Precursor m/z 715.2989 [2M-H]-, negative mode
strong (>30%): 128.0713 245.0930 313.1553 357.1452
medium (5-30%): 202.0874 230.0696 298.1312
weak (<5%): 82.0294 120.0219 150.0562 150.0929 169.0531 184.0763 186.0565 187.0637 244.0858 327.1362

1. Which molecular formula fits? C19H22N2O5
2. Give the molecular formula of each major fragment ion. 357.1452 C19H21N2O5-; 245.0930 C13H13N2O3-; 128.0713 C6H10NO2-
3. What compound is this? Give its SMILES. c1cc(-c2cnc(CCC(=O)N3CCC(C)(C(=O)O)C3)o2)ccc1OC
4. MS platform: Bruker timsTOF Pro 2
5. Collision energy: 60 eV
6. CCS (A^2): 252.3
